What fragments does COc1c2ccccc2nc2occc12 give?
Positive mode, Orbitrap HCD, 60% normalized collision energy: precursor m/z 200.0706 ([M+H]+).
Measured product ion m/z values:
{"masses": [78.046,102.046,105.057,128.049,129.057,133.052,144.081,161.047,185.047,200.071], "heights": [0.02,0.08,0.03,0.04,0.89,0.04,0.02,0.18,1.00,0.06]}
